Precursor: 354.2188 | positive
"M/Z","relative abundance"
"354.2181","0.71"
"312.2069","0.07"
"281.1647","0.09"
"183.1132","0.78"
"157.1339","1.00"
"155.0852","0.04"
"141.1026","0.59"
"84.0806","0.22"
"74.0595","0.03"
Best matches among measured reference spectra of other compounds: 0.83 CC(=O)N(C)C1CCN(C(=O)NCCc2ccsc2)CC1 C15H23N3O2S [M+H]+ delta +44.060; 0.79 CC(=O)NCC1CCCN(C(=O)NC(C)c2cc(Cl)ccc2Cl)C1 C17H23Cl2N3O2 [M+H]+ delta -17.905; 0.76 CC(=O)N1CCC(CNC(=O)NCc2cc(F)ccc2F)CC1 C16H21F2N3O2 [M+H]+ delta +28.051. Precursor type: [M+H]+. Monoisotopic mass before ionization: 353.2103. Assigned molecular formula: C21H27N3O2. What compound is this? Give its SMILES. CC(=O)N(C)C1CCN(C(=O)NCCc2cccc3ccccc23)CC1. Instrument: Bruker timsTOF Pro 2. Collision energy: 20 eV. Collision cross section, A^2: 179.9.
